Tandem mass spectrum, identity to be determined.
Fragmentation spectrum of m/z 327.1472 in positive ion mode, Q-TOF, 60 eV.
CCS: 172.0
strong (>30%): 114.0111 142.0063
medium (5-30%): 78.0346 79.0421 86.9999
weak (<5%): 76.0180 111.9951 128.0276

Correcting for [M+H]+, the parent compound comes out at 327.1472 - 1.0073 = 326.1399 Da.
Elemental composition C16H23ClN2O3 (+0.6 ppm, RDBE 6), picked from 44 formulas within 10 ppm.
Given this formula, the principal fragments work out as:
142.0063 C6H5ClNO+, loss of C10H19NO2
114.0111 C5H5ClN+, loss of C11H19NO3
79.0421 C5H5N+, loss of C11H19ClNO3
78.0346 C5H4N+, loss of C11H20ClNO3
Interpreted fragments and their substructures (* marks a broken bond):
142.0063 *C(=O)c1cc(Cl)cn1C
114.0111 *c1cc(Cl)cn1C
79.0421 *c1cc(*)n(C)c1
78.0346 *c1cc(*)n(C)c1
The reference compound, COC1CCCC1C1COCCN1C(=O)c1cc(Cl)cn1C, has the formula C16H23ClN2O3.
